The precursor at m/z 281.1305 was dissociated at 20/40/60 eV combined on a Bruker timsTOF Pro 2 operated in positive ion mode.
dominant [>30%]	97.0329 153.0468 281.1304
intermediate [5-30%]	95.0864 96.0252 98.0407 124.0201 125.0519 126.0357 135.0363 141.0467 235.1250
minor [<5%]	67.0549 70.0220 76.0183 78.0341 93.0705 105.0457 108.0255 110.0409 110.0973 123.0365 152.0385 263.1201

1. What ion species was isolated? [M+H]+
2. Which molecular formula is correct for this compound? C14H17FN2O3
3. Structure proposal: O=C(NCC1(C(=O)O)CCCCC1)c1cncc(F)c1
